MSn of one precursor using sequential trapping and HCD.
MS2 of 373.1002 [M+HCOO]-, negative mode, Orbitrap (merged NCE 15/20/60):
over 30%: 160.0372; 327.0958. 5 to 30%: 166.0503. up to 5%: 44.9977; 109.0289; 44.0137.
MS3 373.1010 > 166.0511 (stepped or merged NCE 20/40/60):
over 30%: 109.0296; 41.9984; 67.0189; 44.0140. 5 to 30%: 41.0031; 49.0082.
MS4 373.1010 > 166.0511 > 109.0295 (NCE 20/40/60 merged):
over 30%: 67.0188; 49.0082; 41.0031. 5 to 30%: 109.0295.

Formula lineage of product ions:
C16H16F3N2O5- -(C8H8F3NO2)-> C8H8NO3- -(C2H3NO)-> C6H5O2-
FORMULA	C15H15F3N2O3
SMILES	O=C(NCCC(O)c1ccco1)Nc1ccc(C(F)(F)F)cc1
